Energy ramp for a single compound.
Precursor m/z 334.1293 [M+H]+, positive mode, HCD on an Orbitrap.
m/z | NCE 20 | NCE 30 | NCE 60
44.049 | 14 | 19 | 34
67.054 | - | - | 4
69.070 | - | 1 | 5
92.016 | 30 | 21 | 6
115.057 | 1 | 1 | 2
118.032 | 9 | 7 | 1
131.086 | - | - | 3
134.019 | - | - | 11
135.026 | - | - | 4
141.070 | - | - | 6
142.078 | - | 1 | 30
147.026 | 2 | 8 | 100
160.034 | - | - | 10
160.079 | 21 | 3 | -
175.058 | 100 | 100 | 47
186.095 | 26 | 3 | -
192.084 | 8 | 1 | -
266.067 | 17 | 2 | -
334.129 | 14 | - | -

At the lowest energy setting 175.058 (C11H11S+) is the base peak; at the highest, 147.026 (C9H7S+) is.
1. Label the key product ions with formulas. 266.067 C13H16NOS2+; 186.095 C9H16NOS+; 175.058 C11H11S+; 160.079 C7H14NOS+; 147.026 C9H7S+; 134.019 C8H6S+; 92.016 C2H6NOS+; 44.049 C2H6N+
2. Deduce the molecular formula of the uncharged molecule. C18H23NOS2
3. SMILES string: CC(Cc1csc2ccccc12)NC(=O)CSC1CCCC1
